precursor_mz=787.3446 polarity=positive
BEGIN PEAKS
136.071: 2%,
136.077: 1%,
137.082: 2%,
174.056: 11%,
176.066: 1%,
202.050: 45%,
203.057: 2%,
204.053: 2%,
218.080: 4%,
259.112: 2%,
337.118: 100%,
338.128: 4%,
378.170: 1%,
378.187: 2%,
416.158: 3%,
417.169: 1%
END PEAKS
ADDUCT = [2M+H]+
FORMULA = C22H23N3O4
PRECURSOR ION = C44H47N6O8+
RDBE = 13
SMILES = COc1cccc(N2CC(C(=O)Nc3ccc(C(=O)NC4CC4)cc3)CC2=O)c1
NAME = N-[4-(cyclopropylcarbamoyl)phenyl]-1-(3-methoxyphenyl)-5-oxopyrrolidine-3-carboxamide
INSTRUMENT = Bruker timsTOF Pro 2
COLLISION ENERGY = 60 eV
CCS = 268.1
